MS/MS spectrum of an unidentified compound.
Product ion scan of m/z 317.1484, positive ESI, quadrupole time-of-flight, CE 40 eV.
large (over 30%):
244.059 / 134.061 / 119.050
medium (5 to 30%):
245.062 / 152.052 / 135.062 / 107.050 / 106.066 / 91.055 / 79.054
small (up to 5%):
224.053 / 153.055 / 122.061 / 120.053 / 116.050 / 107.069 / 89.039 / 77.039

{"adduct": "[M+H]+", "neutral_mass": "316.1399", "fragments": "244.059 C11H9F3NO2+, 134.061 C8H8NO+, 119.050 C8H7O+, 106.066 C7H8N+, 91.055 C7H7+", "diagnostic_ions": "91.055 = benzyl/tropylium, 77.039 = phenyl", "formula": "C15H19F3N2O2", "rdbe": "6", "smiles": "CCC(C)NC(=O)c1cccc(CNC(=O)CC(F)(F)F)c1"}
